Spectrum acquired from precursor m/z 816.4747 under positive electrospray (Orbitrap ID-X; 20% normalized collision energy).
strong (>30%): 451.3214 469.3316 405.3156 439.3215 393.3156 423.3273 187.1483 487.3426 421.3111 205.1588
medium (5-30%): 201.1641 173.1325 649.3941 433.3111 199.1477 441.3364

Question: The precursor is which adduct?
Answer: [M+NH4]+
Question: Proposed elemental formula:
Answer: C41H66O15
Question: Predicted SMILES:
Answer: CC1(CO)CCC2(C(=O)OC3OC(CO)C(O)C(O)C3O)CCC3(C)C(=CCC4C5(C)CC(O)C(OC6OCC(O)C(O)C6O)C(C)(CO)C5CCC43C)C2C1
